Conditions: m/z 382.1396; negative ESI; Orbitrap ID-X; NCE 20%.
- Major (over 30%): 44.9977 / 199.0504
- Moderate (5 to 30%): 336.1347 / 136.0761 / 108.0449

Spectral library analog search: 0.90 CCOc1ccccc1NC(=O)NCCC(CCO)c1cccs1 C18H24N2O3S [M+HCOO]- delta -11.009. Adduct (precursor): [M+HCOO]-. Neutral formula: C19H19N3O3. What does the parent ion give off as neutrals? CH2O2 (formic acid from the adduct) to 336.1347. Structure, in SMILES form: CCOc1ccccc1NC(=O)NCc1ccc(-c2ccco2)nc1.
